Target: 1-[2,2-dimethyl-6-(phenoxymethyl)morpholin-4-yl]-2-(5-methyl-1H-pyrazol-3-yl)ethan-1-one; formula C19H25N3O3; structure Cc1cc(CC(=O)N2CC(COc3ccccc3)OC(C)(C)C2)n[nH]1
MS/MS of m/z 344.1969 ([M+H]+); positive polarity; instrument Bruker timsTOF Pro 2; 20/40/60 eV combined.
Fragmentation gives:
• (77.040) 4 = C6H5+
• (84.082) 6 = C5H10N+
• (86.097) 2 = C5H12N+
• (95.061) 53 = C5H7N2+
• (105.071) 8 = C8H9+
• (107.050) 4 = C7H7O+
• (110.097) 4 = C7H12N+
• (123.056) 7 = C6H7N2O+
• (128.108) 4 = C7H14NO+
• (133.066) 14 = C9H9O+
• (149.108) 6
• (177.103) 4 = C10H13N2O+
• (204.139) 7 = C13H18NO+
• (222.150) 33 = C13H20NO2+
• (250.156) 4 = C13H20N3O2+
• (272.140) 6 = C15H18N3O2+
• (326.187) 62 = C19H24N3O2+
• (344.198) 100 = C19H26N3O3+
Collision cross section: 189.3
